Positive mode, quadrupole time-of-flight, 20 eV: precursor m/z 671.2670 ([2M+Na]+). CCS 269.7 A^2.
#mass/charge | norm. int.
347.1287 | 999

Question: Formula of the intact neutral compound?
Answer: C18H17FN4O
